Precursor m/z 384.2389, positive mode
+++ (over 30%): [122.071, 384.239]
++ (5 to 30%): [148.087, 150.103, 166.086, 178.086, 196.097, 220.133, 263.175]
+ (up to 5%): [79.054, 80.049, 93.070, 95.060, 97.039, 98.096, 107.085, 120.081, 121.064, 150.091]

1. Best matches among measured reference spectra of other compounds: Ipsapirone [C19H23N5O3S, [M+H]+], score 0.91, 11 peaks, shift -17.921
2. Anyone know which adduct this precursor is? [M+H]+
3. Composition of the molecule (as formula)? C21H29N5O2
4. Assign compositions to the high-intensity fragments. 220.133 C13H18NO2+, 178.086 C10H12NO2+, 166.086 C9H12NO2+, 148.087 C8H10N3+, 122.071 C6H8N3+
5. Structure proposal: C(CCCN1C(=O)C2C3CCC(C3)C2C1=O)N1CCN(c2ncccn2)CC1
6. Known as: Tandospirone
7. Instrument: Orbitrap ID-X
8. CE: NCE 20/45/60 merged
